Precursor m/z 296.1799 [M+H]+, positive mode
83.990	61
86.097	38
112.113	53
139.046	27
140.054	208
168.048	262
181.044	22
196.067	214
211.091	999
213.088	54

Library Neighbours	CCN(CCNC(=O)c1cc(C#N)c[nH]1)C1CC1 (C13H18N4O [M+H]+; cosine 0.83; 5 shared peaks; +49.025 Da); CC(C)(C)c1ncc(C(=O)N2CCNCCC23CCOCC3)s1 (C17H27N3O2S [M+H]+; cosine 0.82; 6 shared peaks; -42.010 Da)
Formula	C15H25N3OS
Precursor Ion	C15H26N3OS+
Groups	amide, tertiary amine, piperidine, thiazole
Name	2-tert-butyl-N-[2-(piperidin-1-yl)ethyl]-1,3-thiazole-5-carboxamide
Smiles	CC(C)(C)c1ncc(C(=O)NCCN2CCCCC2)s1
Instrument	Bruker timsTOF Pro 2
Collision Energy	40 eV
Ccs	178.0
